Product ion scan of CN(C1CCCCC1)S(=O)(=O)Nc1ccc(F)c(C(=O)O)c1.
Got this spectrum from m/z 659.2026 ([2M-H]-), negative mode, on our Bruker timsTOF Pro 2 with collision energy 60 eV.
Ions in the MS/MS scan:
108.0252(12) 152.0151(36) 171.9870(100) 176.0736(10) 215.9768(32) 285.1077(16)
CCS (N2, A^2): 240.0
